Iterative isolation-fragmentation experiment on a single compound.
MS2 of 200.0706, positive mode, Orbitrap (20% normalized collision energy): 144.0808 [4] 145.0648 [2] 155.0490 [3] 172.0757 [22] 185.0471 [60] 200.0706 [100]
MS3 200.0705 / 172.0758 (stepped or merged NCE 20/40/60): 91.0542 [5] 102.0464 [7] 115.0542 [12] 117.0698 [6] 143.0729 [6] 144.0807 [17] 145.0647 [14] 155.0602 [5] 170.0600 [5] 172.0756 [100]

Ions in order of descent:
C12H10NO2+, minus CO gives C11H10NO+
What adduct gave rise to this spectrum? [M+H-H2O]+. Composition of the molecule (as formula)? C12H11NO3. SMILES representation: COc1ccccc1-c1c[nH]cc1C(=O)O.
